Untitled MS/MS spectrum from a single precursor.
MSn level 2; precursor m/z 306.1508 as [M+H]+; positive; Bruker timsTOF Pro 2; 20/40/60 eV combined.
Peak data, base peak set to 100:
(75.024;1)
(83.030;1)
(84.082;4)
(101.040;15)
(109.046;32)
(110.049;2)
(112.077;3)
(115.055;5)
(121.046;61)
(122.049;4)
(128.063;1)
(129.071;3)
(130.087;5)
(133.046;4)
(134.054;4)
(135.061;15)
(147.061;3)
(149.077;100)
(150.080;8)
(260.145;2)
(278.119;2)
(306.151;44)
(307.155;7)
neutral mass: 305.1427
precursor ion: C17H21FNO3+
formula: C17H20FNO3
rdbe: 8
smiles: C1CC(C(=O)N2CCC(C)(C(=O)O)C2)(c2ccc(F)cc2)C1
